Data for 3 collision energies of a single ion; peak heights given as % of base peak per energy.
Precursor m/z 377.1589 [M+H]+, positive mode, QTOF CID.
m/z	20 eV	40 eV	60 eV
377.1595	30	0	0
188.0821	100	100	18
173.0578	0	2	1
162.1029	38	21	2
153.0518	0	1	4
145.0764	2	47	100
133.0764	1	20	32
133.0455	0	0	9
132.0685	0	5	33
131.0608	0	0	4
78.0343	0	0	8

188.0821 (C10H10N3O+) is most intense at low collision energy but is overtaken by 145.0764 (C9H9N2+) at high collision energy.
Q: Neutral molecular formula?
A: C19H19F3N4O
Q: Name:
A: 3-(2-{imidazo[1,2-a]pyridin-2-yl}ethyl)-1-{1-[3-(trifluoromethyl)phenyl]ethyl}urea
Q: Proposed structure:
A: CC(NC(=O)NCCc1cn2ccccc2n1)c1cccc(C(F)(F)F)c1
